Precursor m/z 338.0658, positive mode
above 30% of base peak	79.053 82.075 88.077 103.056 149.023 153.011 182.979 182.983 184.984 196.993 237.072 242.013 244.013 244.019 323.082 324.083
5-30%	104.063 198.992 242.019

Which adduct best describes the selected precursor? [M+H]+
Which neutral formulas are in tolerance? C14H15F4NS2 (+0.9 ppm), C12H12N5O5P (+2.7 ppm), C19H15NOS2 (-2.9 ppm), C13H14F3NO4S (-3.1 ppm); 95 CHNOPSFCl formulas within 10 ppm
Predicted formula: C13H14F3NO4S
In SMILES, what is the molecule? C1(C)(C(=O)O)CCCN1S(=O)(=O)c1ccccc1C(F)(F)F
Instrument: Bruker timsTOF Pro 2
Collision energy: 20/40/60 eV combined
Collision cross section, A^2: 170.7
